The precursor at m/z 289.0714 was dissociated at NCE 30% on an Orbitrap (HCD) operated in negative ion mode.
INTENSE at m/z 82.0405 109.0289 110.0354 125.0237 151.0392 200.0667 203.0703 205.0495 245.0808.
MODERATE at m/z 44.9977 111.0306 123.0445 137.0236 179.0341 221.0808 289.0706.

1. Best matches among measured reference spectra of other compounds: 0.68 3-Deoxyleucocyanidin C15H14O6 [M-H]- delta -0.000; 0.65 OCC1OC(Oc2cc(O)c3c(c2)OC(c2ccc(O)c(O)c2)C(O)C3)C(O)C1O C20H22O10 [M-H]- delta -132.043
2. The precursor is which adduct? [M-H]-
3. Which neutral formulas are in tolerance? C10H21Cl2FN2S (+0.1 ppm), C15H14O6 (-1.2 ppm), C14H9F3N4 (+2.6 ppm), C7H17F2N4O2PS (+3.1 ppm), C16H18OS2 (-4.2 ppm); 26 CHNOPSFCl formulas within 5 ppm
4. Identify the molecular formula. C15H14O6
5. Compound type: Phenylpropanoids and polyketides > Flavonoids > Flavans
6. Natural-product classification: Shikimates and Phenylpropanoids / Flavonoids / Flavan-3-ols
7. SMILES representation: Oc1cc(O)c2c(c1)OC(c1ccc(O)c(O)c1)C(O)C2
8. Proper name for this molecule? (+)-catechin
9. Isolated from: Camellia sinensis, Vitis vinifera, among others
